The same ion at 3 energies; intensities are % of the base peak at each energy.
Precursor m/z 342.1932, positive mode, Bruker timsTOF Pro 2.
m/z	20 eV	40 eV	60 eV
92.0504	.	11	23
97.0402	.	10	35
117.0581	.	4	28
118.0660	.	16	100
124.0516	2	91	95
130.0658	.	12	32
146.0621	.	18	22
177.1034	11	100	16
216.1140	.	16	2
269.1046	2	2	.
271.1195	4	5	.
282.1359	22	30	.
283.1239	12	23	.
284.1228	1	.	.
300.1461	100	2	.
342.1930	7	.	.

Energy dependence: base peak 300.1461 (C15H18N5O2+) at low CE -> 118.0660 (C8H8N+) at high CE.
State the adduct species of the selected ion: [M+H]+. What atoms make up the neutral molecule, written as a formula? C18H23N5O2. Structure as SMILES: CC(C)Oc1nccnc1NCC1CC(=O)N(C)C1c1cccnc1.
